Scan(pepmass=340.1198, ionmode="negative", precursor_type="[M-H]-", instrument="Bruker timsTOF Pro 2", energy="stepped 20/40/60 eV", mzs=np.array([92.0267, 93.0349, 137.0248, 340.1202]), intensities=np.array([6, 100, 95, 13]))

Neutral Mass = 341.1263
Formula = C19H19NO5
Groups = carboxylic acid, amide, benzene ring
Smiles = O=C(O)c1ccc(OCCNC(=O)C2COc3ccccc3C2)cc1
